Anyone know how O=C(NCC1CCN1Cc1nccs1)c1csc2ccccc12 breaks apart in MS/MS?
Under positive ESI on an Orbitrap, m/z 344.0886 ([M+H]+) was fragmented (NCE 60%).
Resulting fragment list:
BIG PEAKS (>30%) | 98.0057 [C4H4NS+]
MID-SIZE PEAKS (5-30%) | 82.0649 [C5H8N+]	116.0163	127.0323 [C5H7N2S+]	161.0056 [C9H5OS+]
SMALL PEAKS (<5%) | 54.0336 [C3H4N+]	100.0755 [C5H10NO+]
